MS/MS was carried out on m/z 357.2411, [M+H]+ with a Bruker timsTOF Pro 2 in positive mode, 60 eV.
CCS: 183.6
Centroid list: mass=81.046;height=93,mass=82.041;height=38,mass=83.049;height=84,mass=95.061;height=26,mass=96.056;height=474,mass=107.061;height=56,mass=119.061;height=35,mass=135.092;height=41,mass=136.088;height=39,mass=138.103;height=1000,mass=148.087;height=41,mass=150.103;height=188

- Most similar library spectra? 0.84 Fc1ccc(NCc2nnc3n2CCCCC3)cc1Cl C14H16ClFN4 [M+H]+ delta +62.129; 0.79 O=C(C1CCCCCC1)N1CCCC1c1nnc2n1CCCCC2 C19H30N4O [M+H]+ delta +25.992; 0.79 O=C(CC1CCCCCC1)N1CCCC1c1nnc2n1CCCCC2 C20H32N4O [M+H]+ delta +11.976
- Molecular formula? C19H28N6O
- Assigned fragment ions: 150.103 C8H12N3+; 148.087 C8H10N3+; 138.103 C7H12N3+; 135.092 C8H11N2+; 107.061 C6H7N2+; 96.056 C4H6N3+; 83.049 C5H7O+; 81.046 C4H5N2+
- What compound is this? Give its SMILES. C1CCc2nnc(CNC3CCOC3c3ccnn3CC3CC3)n2CC1
